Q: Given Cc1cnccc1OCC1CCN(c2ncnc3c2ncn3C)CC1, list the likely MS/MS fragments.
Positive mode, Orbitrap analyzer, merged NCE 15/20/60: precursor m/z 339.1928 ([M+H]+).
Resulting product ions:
150.077,48(C6H8N5+) 162.077,236(C7H8N5+) 176.093,93(C8H10N5+) 188.093,26(C9H10N5+) 202.109,66(C10H12N5+) 230.140,999(C12H16N5+)
